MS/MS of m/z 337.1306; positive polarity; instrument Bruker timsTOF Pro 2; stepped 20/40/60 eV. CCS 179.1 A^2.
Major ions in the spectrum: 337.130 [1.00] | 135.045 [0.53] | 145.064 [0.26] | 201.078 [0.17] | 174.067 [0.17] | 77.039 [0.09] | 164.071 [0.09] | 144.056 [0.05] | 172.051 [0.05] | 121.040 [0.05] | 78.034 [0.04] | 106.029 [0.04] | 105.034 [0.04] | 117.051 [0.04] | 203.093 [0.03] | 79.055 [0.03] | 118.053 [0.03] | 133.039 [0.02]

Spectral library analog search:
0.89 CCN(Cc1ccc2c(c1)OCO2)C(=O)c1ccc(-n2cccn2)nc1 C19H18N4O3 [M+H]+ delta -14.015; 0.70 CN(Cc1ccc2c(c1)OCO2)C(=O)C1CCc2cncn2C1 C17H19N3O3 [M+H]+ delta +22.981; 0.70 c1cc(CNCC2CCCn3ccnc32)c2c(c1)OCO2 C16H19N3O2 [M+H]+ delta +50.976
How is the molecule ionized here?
[M+H]+
Formula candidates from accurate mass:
C13H25ClF3O2P (+0.1 ppm), C18H16N4O3 (+3.2 ppm), C16H13FN8 (-4.2 ppm), C17H20O7 (+7.2 ppm); 65 CHNOPSFCl formulas within 10 ppm
Which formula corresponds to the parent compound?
C18H16N4O3
Can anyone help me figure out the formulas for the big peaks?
201.078 C10H9N4O+; 174.067 C9H8N3O+; 135.045 C8H7O2+
Total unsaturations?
13
Which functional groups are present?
amide; benzene ring; pyridine; pyrazole
Structural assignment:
c1(CN(C)C(=O)c2ccc(-n3cccn3)nc2)ccc2c(c1)OCO2
